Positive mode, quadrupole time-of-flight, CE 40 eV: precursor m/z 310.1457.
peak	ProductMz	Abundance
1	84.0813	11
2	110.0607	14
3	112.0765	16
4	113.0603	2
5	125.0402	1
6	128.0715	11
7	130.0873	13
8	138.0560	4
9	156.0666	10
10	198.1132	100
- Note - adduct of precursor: [M+H]+
- neutral_monoisotopic_mass: 309.1376
- Looking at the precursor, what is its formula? C16H21FNO4+
- Major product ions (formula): 130.0873 C6H12NO2+; 128.0715 C6H10NO2+; 112.0765 C6H10NO+; 84.0813 C5H10N+
- What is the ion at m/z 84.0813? C5H10N+
- To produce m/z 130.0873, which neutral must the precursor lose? C10H9FO2
- Informative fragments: 84.0813 = tetrahydropyridinium (piperidine type)
- Best-fit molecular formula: C16H20FNO4
- What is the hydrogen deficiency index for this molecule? 7
- Structural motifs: carboxylic acid, amide, benzene ring, piperidine, aryl fluoride
- Elucidated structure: O=C(O)C1CCN(C(=O)CCCOc2ccc(F)cc2)CC1
- What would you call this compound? 1-[4-(4-fluorophenoxy)butanoyl]piperidine-4-carboxylic acid
